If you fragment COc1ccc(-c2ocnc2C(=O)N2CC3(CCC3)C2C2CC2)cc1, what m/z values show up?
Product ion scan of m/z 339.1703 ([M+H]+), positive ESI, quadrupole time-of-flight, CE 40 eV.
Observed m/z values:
TALL, over 30%: 135.0453 146.0610 174.0559 202.0508
MEDIUM, 5 to 30%: 79.0557 93.0712 119.0502 192.0672
SHORT, up to 5%: 77.0397 91.0555 121.1025
